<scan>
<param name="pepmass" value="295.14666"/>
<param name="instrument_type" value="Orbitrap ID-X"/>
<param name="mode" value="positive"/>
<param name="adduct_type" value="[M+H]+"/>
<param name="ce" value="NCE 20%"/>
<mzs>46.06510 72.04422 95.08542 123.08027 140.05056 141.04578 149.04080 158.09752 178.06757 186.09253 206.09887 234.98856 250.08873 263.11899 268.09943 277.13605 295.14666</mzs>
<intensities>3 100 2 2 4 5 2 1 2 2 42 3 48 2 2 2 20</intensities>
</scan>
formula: C12H20F2N2O4
smiles: CCOC(=O)C(F)(F)C1(O)CCN(C(=O)N(C)C)CC1
